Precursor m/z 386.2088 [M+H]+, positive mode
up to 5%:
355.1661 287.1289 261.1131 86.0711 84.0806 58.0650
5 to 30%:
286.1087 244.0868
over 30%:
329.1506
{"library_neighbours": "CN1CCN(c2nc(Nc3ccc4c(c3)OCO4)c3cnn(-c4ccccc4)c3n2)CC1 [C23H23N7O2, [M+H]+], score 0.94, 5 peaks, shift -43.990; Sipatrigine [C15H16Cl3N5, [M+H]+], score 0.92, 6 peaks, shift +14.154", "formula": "C22H23N7", "neutral_losses": "CH5N (methylamine) to 355.1661", "smiles": "CN1CCN(c2nc(Nc3ccccc3)c3cnn(-c4ccccc4)c3n2)CC1", "instrument": "Orbitrap ID-X", "collision_energy": "NCE 45"}
